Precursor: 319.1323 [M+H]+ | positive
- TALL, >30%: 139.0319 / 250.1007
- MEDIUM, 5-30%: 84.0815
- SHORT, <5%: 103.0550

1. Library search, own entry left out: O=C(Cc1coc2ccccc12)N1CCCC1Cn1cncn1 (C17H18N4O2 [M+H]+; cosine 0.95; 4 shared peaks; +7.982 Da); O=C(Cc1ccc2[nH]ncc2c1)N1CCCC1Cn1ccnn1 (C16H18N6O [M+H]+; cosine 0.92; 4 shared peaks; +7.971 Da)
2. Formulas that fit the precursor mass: C16H19ClN4O (+0.9 ppm), C19H20F2S (-1.1 ppm), C13H19F5O3 (-1.3 ppm), C21H18O3 (-1.8 ppm), C12H20FN4O3P (-2.1 ppm); 60 CHNOPSFCl formulas within 10 ppm
3. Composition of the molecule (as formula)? C16H19ClN4O
4. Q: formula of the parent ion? C16H20ClN4O+
5. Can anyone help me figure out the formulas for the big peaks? 250.1007 C14H17ClNO+, 139.0319 C8H8Cl+, 103.0550 C8H7+, 84.0815 C5H10N+
6. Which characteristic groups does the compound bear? amide; benzene ring; pyrrolidine; aryl chloride
7. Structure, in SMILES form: Cc1cccc(CC(=O)N2CCCC2Cn2ccnn2)c1Cl
8. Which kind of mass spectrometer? Bruker timsTOF Pro 2
9. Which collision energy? stepped 20/40/60 eV
10. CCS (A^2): 166.5
